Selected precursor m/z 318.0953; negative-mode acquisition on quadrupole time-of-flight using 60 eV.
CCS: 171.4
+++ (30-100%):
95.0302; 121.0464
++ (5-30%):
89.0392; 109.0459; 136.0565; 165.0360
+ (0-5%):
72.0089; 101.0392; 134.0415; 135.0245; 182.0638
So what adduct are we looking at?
[M-H]-
Formula:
C17H15F2NO3
Product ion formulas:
165.0360 C9H6FO2-; 136.0565 C8H7FN-; 134.0415 C8H5FN-; 121.0464 C8H6F-; 109.0459 C7H6F-; 101.0392 C8H5-; 95.0302 C6H4F-; 89.0392 C7H5-
Putative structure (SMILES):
O=C(Cc1cccc(F)c1)NC(Cc1ccc(F)cc1)C(=O)O
